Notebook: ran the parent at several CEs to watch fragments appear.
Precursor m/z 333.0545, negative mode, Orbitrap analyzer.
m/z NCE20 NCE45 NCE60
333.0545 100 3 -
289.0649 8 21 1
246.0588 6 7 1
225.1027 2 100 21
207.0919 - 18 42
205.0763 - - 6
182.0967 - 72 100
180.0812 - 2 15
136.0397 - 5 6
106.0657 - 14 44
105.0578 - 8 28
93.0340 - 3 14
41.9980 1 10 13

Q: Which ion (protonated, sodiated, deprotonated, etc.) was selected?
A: [M-H]-
Q: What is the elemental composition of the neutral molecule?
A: C15H14N2O5S
Q: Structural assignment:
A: Cc1cc(NS(=O)(=O)c2ccc(C(N)=O)cc2)ccc1C(=O)O
